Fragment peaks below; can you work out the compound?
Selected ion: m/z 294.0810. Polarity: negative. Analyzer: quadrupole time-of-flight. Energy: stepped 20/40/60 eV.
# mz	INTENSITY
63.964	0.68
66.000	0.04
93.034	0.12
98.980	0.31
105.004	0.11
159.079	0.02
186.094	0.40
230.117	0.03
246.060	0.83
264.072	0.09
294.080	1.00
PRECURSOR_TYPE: [M-H]-. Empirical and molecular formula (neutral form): C14H17NO4S. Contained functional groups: amide, sulfone, benzene ring. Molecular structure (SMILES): O=C(NC1CCCOc2ccccc21)C1CS(=O)(=O)C1. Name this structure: 1,1-dioxo-N-(2,3,4,5-tetrahydro-1-benzoxepin-5-yl)-1lambda6-thietane-3-carboxamide.
